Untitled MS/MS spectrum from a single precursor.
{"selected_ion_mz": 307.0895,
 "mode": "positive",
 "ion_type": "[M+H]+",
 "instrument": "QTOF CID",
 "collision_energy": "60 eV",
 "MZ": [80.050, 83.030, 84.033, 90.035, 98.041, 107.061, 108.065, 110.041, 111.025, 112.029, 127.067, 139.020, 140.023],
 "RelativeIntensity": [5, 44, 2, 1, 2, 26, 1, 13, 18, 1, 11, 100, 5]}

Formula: C15H12F2N2O3
Rdbe: 10
Groups: amide; phenol; benzene ring; aryl fluoride
Smiles: CC(=O)Nc1cc(NC(=O)c2ccc(O)cc2F)ccc1F
